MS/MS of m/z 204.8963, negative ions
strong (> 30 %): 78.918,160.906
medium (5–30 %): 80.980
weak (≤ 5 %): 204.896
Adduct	[M-H]-
Formula	C5H3BrO2S
Precursor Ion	C5H2BrO2S-
Fragments	160.906 C4H2BrS-; 80.980 C4HS-; 78.918 Br-
Diagnostic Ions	78.918 = bromide
Name	5-Bromothiophene-2-carboxylic acid
Smiles	O=C(O)c1ccc(Br)s1
Instrument	Orbitrap ID-X
Collision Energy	stepped or merged NCE 15/20/60
